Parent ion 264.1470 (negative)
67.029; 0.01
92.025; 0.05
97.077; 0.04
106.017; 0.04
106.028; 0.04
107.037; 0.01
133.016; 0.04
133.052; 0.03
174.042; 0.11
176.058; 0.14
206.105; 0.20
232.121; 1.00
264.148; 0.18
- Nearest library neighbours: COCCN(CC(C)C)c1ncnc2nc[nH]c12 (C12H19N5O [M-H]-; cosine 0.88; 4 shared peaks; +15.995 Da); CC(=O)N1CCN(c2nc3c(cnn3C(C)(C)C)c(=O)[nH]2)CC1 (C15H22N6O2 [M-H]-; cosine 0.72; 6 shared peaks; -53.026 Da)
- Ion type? [M-H]-
- What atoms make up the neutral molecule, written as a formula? C12H19N5O2
- Formula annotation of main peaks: 232.121 C11H14N5O-; 206.105 C9H12N5O-; 176.058 C7H6N5O-
- Characteristic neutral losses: CH4O (methanol) to 232.121
- Which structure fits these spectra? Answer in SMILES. COCCN(CC(C)C)c1nc(=O)c2cn[nH]c2[nH]1
- So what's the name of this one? 6-[(2-methoxyethyl)(2-methylpropyl)amino]-1H,4H,7H-pyrazolo[3,4-d]pyrimidin-4-one
- MS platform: Bruker timsTOF Pro 2
- Which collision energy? 20/40/60 eV combined
- Collision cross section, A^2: 166.1
